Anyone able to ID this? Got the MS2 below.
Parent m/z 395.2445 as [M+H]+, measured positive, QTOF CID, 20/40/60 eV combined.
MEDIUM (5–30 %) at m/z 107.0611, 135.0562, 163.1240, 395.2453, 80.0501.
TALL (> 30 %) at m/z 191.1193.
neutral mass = 394.2369
precursor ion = C23H31N4O2+
fragments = 191.1193 C11H15N2O+, 135.0562 C7H7N2O+, 107.0611 C6H7N2+
formula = C23H30N4O2
rdbe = 11
groups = amide, benzene ring, pyrazole
smiles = CC(C)Cn1ncc(C(=O)N2CCCN(C(=O)c3ccccc3)CC2)c1C1CC1
